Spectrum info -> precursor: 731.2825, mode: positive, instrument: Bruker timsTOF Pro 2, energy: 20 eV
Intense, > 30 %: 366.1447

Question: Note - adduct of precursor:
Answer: [2M+H]+
Question: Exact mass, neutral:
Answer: 365.1376
Question: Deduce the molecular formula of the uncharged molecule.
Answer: C20H19N3O4
Question: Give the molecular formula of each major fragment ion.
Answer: 366.1447 C20H20N3O4+
Question: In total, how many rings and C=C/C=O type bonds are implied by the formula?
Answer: 13
Question: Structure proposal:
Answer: Cn1c(=O)[nH]c2ccc(C(=O)N3CC(C(=O)O)C(c4ccccc4)C3)cc21
